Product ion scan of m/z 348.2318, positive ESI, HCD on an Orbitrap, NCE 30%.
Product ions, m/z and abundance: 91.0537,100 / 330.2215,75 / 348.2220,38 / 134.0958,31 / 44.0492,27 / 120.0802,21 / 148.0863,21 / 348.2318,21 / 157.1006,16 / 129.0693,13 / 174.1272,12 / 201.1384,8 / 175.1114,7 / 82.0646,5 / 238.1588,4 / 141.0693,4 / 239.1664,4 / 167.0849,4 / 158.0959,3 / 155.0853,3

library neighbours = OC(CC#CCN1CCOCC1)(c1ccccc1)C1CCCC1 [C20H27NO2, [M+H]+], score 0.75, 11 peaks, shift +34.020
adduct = [M+H]+
neutral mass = 347.2249
candidate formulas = C16H33N3O3S (+0.8 ppm), C24H29NO (-1.1 ppm), C16H31ClFN5 (-2.0 ppm), C17H26FN7 (+3.3 ppm), C21H30FNO2 (-4.4 ppm); 9 CHNOPSFCl formulas within 5 ppm
formula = C24H29NO
fragments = 330.2215 C24H28N+; 174.1272 C12H16N+; 157.1006 C12H13+; 134.0958 C9H12N+; 129.0693 C10H9+; 120.0802 C8H10N+; 91.0537 C7H7+; 44.0492 C2H6N+
smiles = CN(CC#CCC(O)(c1ccccc1)C1CCCC1)Cc1ccccc1
